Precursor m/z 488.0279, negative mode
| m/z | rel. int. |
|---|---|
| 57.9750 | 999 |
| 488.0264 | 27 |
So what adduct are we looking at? [M-H]-. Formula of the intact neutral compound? C21H20BrN3O4S. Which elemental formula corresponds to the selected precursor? C21H19BrN3O4S-. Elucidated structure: O=C(C)C1=C(c2ccccc2)NC(=S)NC1c1cc(Br)c(OCC(N)=O)c(OC)c1. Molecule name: 2-[4-(5-acetyl-6-phenyl-2-thioxo-1,2,3,4-tetrahydro-4-pyrimidinyl)-2-bromo-6-methoxyphenoxy]acetamide. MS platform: Orbitrap ID-X. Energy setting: NCE 15.
